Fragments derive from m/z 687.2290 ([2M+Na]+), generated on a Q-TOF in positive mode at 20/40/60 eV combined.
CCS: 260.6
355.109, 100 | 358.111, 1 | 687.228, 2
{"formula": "C17H20N2O3S", "precursor_ion": "C34H40N4NaO6S2+"}
